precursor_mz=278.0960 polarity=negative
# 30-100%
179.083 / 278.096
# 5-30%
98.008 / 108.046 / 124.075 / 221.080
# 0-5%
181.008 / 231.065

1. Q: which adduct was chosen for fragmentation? [M-H]-
2. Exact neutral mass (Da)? 279.1041
3. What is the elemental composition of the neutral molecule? C13H17N3O2S
4. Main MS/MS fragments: 179.083 C9H11N2O2-; 108.046 C6H6NO-; 98.008 C4H4NS-
5. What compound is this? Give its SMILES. Cc1csc(CNC(=O)c2c(C)noc2C(C)C)n1
6. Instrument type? Bruker timsTOF Pro 2
7. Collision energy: stepped 20/40 eV
8. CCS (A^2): 168.3
